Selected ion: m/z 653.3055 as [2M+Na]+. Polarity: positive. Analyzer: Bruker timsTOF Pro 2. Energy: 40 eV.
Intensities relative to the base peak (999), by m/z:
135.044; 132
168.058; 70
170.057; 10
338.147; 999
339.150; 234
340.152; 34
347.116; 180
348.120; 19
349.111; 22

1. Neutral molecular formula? C17H21N3O3
2. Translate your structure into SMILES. Cc1c(C(=O)NC(C)c2ccc3c(c2)OCCCO3)cnn1C
